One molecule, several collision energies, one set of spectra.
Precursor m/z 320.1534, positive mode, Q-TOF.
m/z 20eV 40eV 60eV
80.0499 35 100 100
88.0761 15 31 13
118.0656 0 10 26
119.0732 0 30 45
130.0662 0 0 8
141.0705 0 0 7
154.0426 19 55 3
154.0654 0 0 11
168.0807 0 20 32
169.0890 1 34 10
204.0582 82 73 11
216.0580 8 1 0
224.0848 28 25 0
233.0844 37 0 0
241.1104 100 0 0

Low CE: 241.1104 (C12H18ClN2O+) most intense. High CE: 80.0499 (C5H6N+) most intense.
Question: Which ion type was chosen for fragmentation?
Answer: [M+H]+
Question: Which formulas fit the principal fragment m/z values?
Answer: 241.1104 C12H18ClN2O+; 233.0844 C13H14ClN2+; 224.0848 C12H15ClNO+; 204.0582 C12H11ClN+; 169.0890 C12H11N+; 168.0807 C12H10N+; 154.0654 C11H8N+; 154.0426 C8H9ClN+
Question: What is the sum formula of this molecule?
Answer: C17H22ClN3O
Question: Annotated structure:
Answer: C1CN(C(CNCc2cc[nH]c2)c2ccc(Cl)cc2)CCO1
